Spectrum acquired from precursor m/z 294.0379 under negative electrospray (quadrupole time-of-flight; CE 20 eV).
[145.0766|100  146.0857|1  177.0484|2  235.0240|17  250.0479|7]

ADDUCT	[M-H]-
CANDIDATE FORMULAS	C12H13N3O2S2 (+0.9 ppm), C9H9ClF3N5O (+1.4 ppm), C8H16ClF2NO4S (-1.6 ppm), C12H10FN3O3S (+8.4 ppm); 59 CHNOPSFCl formulas within 10 ppm
FORMULA	C12H13N3O2S2
PRECURSOR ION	C12H12N3O2S2-
SMILES	Cc1cccc(C)c1Nc1nnc(SCC(=O)O)s1
